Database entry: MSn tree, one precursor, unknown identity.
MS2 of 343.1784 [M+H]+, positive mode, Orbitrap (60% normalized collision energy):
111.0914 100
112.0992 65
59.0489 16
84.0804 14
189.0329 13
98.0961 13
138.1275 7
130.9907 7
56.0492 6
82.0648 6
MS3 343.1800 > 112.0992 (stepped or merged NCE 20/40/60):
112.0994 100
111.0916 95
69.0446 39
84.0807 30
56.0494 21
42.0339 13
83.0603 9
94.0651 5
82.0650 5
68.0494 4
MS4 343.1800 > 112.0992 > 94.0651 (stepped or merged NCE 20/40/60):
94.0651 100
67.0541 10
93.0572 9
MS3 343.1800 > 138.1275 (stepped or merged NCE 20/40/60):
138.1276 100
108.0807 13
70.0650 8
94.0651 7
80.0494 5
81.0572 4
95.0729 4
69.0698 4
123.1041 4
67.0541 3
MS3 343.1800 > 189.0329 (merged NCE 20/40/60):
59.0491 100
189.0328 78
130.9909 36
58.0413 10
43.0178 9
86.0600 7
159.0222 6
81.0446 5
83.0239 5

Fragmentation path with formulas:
C15H27N4O3S+ -(C9H15N2O3S)-> C6H12N2+ -(H4N)-> C6H8N+
C15H27N4O3S+ -(C6H11N3O3S)-> C9H16N+
C15H27N4O3S+ -(C9H18N2)-> C6H9N2O3S+
Formula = C15H26N4O3S
Smiles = COCCn1cc(S(=O)(=O)N2CC(N3CCCC3)CC2C)cn1
